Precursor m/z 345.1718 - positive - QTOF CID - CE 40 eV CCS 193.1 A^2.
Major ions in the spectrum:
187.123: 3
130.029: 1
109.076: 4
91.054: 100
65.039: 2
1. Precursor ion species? [M+H]+
2. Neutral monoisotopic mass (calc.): 344.1637
3. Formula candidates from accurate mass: C21H20N4O (+2.4 ppm), C11H21FN10S (-3.0 ppm), C15H27F3O3S (+3.6 ppm), C13H27ClF2N4S (+9.4 ppm); 51 CHNOPSFCl formulas within 10 ppm
4. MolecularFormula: C21H20N4O
5. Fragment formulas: 187.123 C12H15N2+, 109.076 C6H9N2+, 91.054 C7H7+
6. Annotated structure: Cc1nn(Cc2ccccc2)c(C)c1CNC(=O)c1cccc(C#N)c1
7. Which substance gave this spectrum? N-[(1-benzyl-3,5-dimethyl-1H-pyrazol-4-yl)methyl]-3-cyanobenzamide
